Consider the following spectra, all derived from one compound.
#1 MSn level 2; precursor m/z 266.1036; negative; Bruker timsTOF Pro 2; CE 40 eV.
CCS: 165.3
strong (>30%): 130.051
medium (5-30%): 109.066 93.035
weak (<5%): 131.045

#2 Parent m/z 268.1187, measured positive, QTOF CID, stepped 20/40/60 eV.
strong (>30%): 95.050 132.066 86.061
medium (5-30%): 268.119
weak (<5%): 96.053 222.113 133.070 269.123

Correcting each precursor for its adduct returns 267.1109 from 266.1036 as [M-H]-; 267.1114 from 268.1187 as [M+H]+.
Q: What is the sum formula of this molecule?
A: C13H17NO5
Q: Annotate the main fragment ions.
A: from the [M-H]- precursor, 130.051 C5H8NO3-; 109.066 C7H9O-; 93.035 C6H5O-
Q: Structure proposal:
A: Cc1ccc(CCC(=O)N2CCOC(C(=O)O)C2)o1
